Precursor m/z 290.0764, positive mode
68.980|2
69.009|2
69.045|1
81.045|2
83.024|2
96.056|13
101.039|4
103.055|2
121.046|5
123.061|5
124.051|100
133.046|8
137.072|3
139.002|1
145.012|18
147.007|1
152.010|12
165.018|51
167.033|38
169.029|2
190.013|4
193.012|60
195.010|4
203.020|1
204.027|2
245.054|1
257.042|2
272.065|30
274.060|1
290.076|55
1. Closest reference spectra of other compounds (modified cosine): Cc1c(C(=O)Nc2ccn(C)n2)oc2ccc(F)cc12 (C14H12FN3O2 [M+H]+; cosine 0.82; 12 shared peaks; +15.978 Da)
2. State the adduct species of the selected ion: [M+H]+
3. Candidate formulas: C8H12ClN7O3 (+0.4 ppm), C14H12FN3OS (+2.1 ppm), C10H18ClF2NO2S (-8.2 ppm); 44 CHNOPSFCl formulas within 10 ppm
4. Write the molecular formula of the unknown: C14H12FN3OS
5. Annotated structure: Cc1c(C(=O)Nc2ccn(C)n2)sc2cccc(F)c12
6. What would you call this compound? 4-fluoro-3-methyl-N-(1-methyl-1H-pyrazol-3-yl)-1-benzothiophene-2-carboxamide
7. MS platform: Bruker timsTOF Pro 2
8. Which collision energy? 20/40/60 eV combined
9. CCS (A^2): 164.5
